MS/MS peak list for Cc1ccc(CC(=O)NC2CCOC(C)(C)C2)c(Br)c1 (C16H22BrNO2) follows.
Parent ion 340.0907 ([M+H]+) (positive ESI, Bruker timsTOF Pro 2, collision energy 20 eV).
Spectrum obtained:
strong (>30%): 228.003
medium (5-30%): 74.061 95.086 113.097 284.029 340.092
weak (<5%): 182.981
